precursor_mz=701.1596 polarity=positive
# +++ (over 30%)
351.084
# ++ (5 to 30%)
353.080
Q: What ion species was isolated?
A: [2M+H]+
Q: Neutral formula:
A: C16H18N2O3S2
Q: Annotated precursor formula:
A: C32H37N4O6S4+
Q: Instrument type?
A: Bruker timsTOF Pro 2
Q: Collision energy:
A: 20 eV
Q: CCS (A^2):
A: 248.5
